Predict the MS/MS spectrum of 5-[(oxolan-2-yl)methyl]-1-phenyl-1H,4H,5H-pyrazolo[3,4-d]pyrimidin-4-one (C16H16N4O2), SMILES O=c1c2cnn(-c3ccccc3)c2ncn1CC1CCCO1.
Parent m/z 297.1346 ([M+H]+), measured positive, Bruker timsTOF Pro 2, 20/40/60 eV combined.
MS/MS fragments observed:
297.1350(100)(C16H17N4O2+) 279.1233(2)(C16H15N4O+) 213.0777(52)(C11H9N4O+) 186.0669(14)(C10H8N3O+) 170.0716(2) 169.0405(5) 168.0565(2) 158.0719(12) 143.0611(3) 141.0463(5) 131.0610(7) 119.0612(2) 116.0505(4) 85.0650(4)(C5H9O+) 77.0391(2)(C6H5+) 67.0547(3)(C5H7+)
Collision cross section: 169.7
